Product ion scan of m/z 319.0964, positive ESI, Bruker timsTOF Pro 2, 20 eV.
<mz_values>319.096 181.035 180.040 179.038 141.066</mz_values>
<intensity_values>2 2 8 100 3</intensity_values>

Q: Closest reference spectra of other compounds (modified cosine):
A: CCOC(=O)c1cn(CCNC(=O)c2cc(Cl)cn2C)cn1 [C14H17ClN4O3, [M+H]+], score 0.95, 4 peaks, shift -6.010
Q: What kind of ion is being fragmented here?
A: [M+H]+
Q: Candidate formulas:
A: C15H15ClN4O2 (+2.4 ppm), C11H8F2N10 (-3.2 ppm), C10H15ClF4N4O (+6.5 ppm); 75 CHNOPSFCl formulas within 10 ppm
Q: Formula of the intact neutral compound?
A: C15H15ClN4O2
Q: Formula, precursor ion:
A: C15H16ClN4O2+
Q: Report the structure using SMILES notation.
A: c12ccc(Cl)cc1nc(C(C)N(C)C(=O)c1coc(C)n1)[nH]2
